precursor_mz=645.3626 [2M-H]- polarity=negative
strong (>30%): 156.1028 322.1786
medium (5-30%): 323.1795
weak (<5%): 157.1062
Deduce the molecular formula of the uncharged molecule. C16H25N3O4. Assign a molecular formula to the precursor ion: C32H49N6O8-. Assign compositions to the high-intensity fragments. 322.1786 C16H24N3O4-; 156.1028 C8H14NO2-. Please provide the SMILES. CC(C)c1noc(CCC(=O)N2CCCCC2CCC(=O)O)n1. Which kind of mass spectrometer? Bruker timsTOF Pro 2. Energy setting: stepped 20/40/60 eV. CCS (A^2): 253.9.
